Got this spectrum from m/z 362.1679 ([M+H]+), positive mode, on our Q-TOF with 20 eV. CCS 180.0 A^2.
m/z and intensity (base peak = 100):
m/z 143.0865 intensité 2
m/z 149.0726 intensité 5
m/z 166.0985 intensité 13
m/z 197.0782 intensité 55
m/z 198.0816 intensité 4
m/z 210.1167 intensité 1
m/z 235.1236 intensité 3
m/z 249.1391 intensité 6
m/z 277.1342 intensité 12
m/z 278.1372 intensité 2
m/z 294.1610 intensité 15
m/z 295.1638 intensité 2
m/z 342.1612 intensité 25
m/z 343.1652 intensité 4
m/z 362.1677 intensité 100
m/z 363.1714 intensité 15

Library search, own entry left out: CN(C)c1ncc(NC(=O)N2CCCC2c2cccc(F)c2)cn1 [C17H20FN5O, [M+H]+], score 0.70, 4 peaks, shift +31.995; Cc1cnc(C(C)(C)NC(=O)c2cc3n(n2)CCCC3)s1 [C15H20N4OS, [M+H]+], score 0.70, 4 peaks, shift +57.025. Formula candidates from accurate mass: C10H24FN5O8 (-0.7 ppm), C19H21F2N3O2 (+1.2 ppm), C22H23N3S (-1.8 ppm), C16H22F3N3O3 (-1.9 ppm), C12H18F3N9O (+5.5 ppm); 66 CHNOPSFCl formulas within 10 ppm. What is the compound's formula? C19H21F2N3O2. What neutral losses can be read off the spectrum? FH (hydrogen fluoride) to 342.1612. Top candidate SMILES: Cn1cc(C2CC2C(=O)NC2CCCc3cc(OC(F)F)ccc32)cn1.
